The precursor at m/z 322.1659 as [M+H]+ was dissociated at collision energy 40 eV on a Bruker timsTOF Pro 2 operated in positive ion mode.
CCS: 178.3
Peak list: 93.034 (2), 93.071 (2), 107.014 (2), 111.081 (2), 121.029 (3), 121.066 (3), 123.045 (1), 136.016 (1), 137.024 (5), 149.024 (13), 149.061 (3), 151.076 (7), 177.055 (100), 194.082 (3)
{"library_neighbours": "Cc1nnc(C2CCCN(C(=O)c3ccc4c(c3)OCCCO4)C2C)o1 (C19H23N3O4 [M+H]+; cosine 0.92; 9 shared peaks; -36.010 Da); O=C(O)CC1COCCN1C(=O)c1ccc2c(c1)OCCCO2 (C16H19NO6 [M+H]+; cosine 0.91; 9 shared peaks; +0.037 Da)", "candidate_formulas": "C17H23NO5 (+3.1 ppm), C15H28FNOS2 (-3.1 ppm), C11H24N5O4P (+6.3 ppm), C18H24FNOS (+7.3 ppm); 25 CHNOPSFCl formulas within 10 ppm", "formula": "C17H23NO5", "smiles": "CC(C)C(C)(CC(=O)O)NC(=O)c1ccc2c(c1)OCCCO2"}
